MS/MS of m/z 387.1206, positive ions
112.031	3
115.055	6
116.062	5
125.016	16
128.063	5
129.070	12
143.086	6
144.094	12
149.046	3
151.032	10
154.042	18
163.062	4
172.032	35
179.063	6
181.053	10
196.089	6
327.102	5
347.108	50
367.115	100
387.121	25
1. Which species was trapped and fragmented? [M+H]+
2. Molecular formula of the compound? C17H18ClF3N4O
3. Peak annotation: 367.115 C17H18ClF2N4O+, 347.108 C17H17ClFN4O+, 181.053 C9H10ClN2+, 129.070 C10H9+, 125.016 C7H6Cl+
4. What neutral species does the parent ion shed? FH (hydrogen fluoride) to 367.115
5. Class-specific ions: 125.016 = chlorobenzyl
6. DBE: 9
7. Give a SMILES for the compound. Cn1cc(NC(=O)N2CCC(c3cccc(Cl)c3)CC2)c(C(F)(F)F)n1
8. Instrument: Bruker timsTOF Pro 2
9. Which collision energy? 20/40/60 eV combined
10. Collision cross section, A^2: 190.9
